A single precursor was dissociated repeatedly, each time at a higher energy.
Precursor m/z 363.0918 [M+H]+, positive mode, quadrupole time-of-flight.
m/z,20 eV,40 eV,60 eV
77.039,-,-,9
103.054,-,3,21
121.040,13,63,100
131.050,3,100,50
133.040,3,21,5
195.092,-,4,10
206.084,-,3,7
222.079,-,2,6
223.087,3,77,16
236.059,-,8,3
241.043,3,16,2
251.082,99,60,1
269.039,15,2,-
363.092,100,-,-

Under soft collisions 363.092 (C19H15N4O2S+) leads; under hard collisions 121.040 (C6H5N2O+) leads.
Top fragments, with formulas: 269.039 C14H9N2O2S+, 251.082 C15H11N2O2+, 241.043 C13H9N2OS+, 223.087 C14H11N2O+, 195.092 C13H11N2+, 131.050 C9H7O+, 121.040 C6H5N2O+, 103.054 C8H7+
Proposed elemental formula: C19H14N4O2S
2D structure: O=C(Nc1ccncc1)c1oc2ccccc2c1CSc1ncccn1
